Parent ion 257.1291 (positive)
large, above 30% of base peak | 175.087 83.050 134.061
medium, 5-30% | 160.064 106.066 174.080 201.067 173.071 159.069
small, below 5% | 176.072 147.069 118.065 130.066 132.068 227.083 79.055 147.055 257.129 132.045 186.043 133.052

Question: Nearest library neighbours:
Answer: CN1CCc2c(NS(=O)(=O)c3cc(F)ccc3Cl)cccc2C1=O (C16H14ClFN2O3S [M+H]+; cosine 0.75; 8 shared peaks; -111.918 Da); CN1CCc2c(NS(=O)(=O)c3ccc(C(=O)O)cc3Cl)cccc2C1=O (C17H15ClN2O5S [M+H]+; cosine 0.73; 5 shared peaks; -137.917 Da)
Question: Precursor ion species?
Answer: [M+H]+
Question: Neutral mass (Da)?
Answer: 256.1212
Question: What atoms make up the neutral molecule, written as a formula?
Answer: C15H16N2O2
Question: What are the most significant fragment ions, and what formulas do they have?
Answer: 201.067 C11H9N2O2+; 175.087 C10H11N2O+; 174.080 C10H10N2O+; 160.064 C9H8N2O+; 83.050 C5H7O+
Question: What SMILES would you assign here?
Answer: CC1CC1C(=O)Nc1cccc2c(=O)n(C)ccc12
Question: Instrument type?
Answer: Bruker timsTOF Pro 2
Question: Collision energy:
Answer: 40 eV
Question: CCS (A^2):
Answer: 162.1
